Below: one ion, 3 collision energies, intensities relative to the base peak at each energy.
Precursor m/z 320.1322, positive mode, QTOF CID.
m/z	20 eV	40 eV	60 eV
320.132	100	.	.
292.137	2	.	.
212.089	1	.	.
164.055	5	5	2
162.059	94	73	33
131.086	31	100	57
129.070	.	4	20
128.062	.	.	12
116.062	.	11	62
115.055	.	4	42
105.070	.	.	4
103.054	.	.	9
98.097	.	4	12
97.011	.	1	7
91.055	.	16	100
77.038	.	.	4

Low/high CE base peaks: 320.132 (C17H22NO3S+) / 91.055 (C7H7+).
ADDUCT	[M+H]+
FRAGMENTS	162.059 C6H12NO2S+, 131.086 C10H11+, 129.070 C10H9+, 128.062 C10H8+, 116.062 C9H8+, 115.055 C9H7+, 98.097 C6H12N+, 91.055 C7H7+
FORMULA	C17H21NO3S
SMILES	O=C(Cc1cccc(C2CC2)c1)N1CC2CS(=O)(=O)CC2C1
NAME	(3aR,6aS)-5-[2-(3-cyclopropylphenyl)acetyl]-hexahydro-1H-2lambda6-thieno[3,4-c]pyrrole-2,2-dione
